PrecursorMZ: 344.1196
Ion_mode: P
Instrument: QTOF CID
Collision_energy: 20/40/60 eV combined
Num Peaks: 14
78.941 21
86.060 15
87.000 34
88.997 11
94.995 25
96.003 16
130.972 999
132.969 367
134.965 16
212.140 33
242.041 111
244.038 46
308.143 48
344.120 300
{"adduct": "[M+H]+", "neutral_mass": "343.1121", "formula": "C15H22ClN3O2S", "fragments": "308.143 C15H22N3O2S+, 242.041 C11H13ClNOS+, 212.140 C10H18N3O2+, 130.972 C5H4ClS+", "smiles": "CC(=O)NCCNC(=O)C1CCN(Cc2ccc(Cl)s2)CC1"}
